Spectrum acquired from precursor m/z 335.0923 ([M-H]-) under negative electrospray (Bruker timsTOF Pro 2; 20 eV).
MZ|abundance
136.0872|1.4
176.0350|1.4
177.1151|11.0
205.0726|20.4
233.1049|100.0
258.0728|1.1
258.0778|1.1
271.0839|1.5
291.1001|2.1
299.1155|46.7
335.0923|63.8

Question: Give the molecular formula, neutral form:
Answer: C15H17ClN4O3
Question: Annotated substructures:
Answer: amide, lactam, furan, pyrazole, aryl chloride
Question: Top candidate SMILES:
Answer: Cc1cc(N2CCCC(NC(=O)c3ccc(Cl)o3)C2=O)n(C)n1
